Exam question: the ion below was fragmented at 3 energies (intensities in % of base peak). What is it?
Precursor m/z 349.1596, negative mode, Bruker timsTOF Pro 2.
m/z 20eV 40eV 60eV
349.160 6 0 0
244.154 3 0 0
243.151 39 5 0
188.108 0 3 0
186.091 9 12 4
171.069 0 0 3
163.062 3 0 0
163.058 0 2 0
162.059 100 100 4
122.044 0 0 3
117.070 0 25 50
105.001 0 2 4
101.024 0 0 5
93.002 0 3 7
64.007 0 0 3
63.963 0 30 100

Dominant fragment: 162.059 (C6H12NO2S-) at low energy, 63.963 (O2S-) at high energy.
adduct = [M-H]-
formula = C18H26N2O3S
smiles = CC(NC(=O)N1CC(C)S(=O)(=O)C(C)C1)c1cccc(C2CC2)c1
